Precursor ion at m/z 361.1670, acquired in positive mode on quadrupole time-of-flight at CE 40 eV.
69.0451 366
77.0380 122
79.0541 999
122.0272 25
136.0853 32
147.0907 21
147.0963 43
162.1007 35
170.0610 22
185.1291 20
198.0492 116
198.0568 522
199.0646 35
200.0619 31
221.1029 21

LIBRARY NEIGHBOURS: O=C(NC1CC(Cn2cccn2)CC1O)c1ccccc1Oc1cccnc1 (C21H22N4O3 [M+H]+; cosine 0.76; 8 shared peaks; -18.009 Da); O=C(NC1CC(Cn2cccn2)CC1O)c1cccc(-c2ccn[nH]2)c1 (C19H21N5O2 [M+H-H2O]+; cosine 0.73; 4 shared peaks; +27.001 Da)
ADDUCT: [M+H-H2O]+
FORMULA: C21H22N4O3
FRAGMENTS: 162.1007 C9H12N3+, 136.0853 C7H10N3+, 79.0541 C6H7+, 77.0380 C6H5+, 69.0451 C3H5N2+
SMILES: c1cccc(Oc2cnccc2C(=O)NC2CC(Cn3cccn3)CC2O)c1
